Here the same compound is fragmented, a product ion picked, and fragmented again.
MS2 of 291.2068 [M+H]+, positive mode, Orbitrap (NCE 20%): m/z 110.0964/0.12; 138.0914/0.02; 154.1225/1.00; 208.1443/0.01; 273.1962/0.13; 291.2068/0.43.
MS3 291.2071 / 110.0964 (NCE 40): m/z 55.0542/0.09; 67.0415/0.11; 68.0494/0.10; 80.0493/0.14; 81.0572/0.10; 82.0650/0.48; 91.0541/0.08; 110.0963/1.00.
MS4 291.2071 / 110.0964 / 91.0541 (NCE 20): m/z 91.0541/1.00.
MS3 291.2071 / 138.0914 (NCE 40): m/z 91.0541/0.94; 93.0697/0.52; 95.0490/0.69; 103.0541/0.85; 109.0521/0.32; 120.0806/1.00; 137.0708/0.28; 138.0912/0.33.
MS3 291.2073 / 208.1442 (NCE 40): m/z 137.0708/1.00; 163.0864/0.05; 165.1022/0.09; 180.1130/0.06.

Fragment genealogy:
C17H27N2O2+, minus C10H15NO2 gives C7H12N+, minus H5N gives C7H7+
C17H27N2O2+, minus C9H15NO gives C8H12NO+
1. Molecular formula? C17H26N2O2
2. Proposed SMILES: CCc1ccc(O)c(NC(=O)CC(C)C2CCCNC2)c1
